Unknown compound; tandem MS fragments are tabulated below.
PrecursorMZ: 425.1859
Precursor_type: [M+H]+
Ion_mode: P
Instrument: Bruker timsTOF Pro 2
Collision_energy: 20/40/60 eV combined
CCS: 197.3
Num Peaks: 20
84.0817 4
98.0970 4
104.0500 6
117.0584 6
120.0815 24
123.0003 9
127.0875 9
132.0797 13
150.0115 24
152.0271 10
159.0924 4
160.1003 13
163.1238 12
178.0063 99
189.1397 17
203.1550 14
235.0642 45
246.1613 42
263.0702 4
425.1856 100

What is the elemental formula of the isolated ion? C22H26ClN6O+
List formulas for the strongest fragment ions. 203.1550 C13H19N2+, 163.1238 C10H15N2+, 160.1003 C10H12N2+, 132.0797 C9H10N+, 120.0815 C8H10N+
Ion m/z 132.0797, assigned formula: C9H10N+
Candidate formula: C22H25ClN6O
Number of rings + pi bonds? 13
Substructures: amide; tertiary amine; aniline nitrogen; benzene ring; piperazine; aryl chloride
Structure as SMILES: CC(CNC(=O)c1cnnn1-c1ccccc1Cl)N1CCN(c2ccccc2)CC1
Which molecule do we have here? 1-(2-chlorophenyl)-N-[2-(4-phenylpiperazin-1-yl)propyl]-1H-1,2,3-triazole-5-carboxamide
